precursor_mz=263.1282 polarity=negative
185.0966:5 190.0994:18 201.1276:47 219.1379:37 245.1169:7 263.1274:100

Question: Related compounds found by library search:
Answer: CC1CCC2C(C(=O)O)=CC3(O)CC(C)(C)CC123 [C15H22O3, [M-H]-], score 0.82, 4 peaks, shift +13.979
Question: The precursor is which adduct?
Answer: [M-H]-
Question: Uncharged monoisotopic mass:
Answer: 264.1362
Question: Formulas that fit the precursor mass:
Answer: C10H21ClN4O2 (+0.7 ppm), C13H22F2OS (-1.8 ppm), C16H21FS (+2.6 ppm), C15H20O4 (-2.6 ppm), C8H17FN6O3 (+3.3 ppm); 6 CHNOPSFCl formulas within 5 ppm
Question: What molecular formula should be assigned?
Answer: C15H20O4
Question: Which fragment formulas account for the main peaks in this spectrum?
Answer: 245.1169 C15H17O3-, 219.1379 C14H19O2-, 201.1276 C14H17O-, 190.0994 C12H14O2-, 185.0966 C13H13O-
Question: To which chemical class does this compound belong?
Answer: Lipids and lipid-like molecules > Prenol lipids > Terpene lactones
Question: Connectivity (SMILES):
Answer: O1C(=O)C(=C)C2C(O)CC3(C)C(O)CC=C(C)C3C12
Question: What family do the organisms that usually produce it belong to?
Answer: Asteraceae
Question: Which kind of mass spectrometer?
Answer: Orbitrap ID-X
Question: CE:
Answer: merged NCE 20/30/60
